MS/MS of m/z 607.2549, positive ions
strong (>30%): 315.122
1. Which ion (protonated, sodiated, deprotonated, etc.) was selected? [2M+Na]+
2. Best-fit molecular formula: C17H16N4O
3. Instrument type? Bruker timsTOF Pro 2
4. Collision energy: 60 eV
5. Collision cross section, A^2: 291.8
